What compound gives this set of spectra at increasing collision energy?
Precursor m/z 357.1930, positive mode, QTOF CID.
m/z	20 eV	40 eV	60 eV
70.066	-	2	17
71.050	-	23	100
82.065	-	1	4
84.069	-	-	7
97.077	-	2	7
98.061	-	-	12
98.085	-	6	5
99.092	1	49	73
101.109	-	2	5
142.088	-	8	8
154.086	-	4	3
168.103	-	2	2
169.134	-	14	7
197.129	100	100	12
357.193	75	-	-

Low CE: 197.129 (C10H17N2O2+) most intense. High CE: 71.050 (C4H7O+) most intense.
adduct	[M+H]+
fragments	197.129 C10H17N2O2+; 169.134 C9H17N2O+; 99.092 C5H11N2+; 98.061 C5H8NO+; 71.050 C4H7O+; 70.066 C4H8N+
formula	C19H24N4O3
smiles	N#Cc1ccc(NC(=O)CCN2CCN(C(=O)C3CCCO3)CC2)cc1
